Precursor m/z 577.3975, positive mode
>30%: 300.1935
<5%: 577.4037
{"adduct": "[2M+Na]+", "formula": "C17H27NO2", "fragments": "300.1935 C17H27NNaO2+", "instrument": "Bruker timsTOF Pro 2", "collision_energy": "stepped 20/40/60 eV", "ccs": "256.5"}
